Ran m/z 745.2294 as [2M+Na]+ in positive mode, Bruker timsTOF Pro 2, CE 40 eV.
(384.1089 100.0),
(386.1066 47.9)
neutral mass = 361.1193
formula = C18H20ClN3O3
